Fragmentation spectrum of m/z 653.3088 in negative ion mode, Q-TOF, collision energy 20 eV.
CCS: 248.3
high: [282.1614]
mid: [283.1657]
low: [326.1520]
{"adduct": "[2M-H]-", "formula": "C18H21N3O3", "smiles": "C1CCC(n2cc(C)cn2)CN1C(=O)c1ccc(CC(=O)O)cc1"}
